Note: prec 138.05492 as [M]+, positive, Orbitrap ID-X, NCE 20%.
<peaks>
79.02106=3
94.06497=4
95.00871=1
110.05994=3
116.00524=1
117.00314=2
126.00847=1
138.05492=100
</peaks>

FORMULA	C7H8NO2+
